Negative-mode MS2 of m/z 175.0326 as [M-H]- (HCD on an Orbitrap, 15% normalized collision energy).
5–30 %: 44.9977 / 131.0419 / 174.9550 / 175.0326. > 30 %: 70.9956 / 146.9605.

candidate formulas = C6H6F2N2O2 (+0.8 ppm), C7H10FO2P (-2.1 ppm), C8H10ClFO (-3.1 ppm), C11H9Cl (+3.4 ppm)
formula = C6H6F2N2O2
groups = carboxylic acid; pyrazole
smiles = Cc1cc(C(=O)O)nn1C(F)F
